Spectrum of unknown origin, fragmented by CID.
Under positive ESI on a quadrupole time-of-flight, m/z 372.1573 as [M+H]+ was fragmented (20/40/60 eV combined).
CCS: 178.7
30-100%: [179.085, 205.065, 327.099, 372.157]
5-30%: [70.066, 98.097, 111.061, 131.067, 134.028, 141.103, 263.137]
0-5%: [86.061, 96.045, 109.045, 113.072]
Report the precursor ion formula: C14H25F3N3O3S+. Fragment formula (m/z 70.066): C4H8N+. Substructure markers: 70.066 = pyrrolinium (proline/pyrrolidine immonium). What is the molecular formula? C14H24F3N3O3S. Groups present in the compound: sulfonamide; urea; pyrrolidine; trifluoromethyl. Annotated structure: CCNS(=O)(=O)C1CCN(C(=O)NCC2(C(F)(F)F)CCCC2)C1.
